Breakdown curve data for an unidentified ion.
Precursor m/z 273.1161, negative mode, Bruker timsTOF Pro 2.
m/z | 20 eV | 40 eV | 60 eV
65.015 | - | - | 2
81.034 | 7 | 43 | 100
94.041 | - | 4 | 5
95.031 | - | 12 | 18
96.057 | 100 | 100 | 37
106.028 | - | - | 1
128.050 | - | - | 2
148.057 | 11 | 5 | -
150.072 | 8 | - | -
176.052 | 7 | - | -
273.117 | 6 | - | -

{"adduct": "[M-H]-", "formula": "C14H15FN4O", "smiles": "c1cc(F)ccc1C1CC1NC(=O)Nc1ccnn1C"}
